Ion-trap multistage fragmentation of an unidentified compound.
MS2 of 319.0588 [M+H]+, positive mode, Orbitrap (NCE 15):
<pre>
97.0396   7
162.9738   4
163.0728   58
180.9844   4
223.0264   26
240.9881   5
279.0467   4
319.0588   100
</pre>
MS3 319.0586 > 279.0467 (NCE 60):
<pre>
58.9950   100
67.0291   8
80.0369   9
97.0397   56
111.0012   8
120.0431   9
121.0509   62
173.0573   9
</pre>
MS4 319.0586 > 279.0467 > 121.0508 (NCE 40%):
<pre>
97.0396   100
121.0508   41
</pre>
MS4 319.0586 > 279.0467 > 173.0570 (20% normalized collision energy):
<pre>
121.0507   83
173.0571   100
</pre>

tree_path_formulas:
C10H10F3N6OS+ -(F2H2)-> C10H8FN6OS+ -(C5H3FN2OS)-> C5H5N4+
C10H10F3N6OS+ -(F2H2)-> C10H8FN6OS+ -(C3H3FOS)-> C7H5N6+
- What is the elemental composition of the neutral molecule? C10H9F3N6OS
- Candidate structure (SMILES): CC(SC(F)(F)F)C(=O)Nc1ncnn1-c1ncccn1
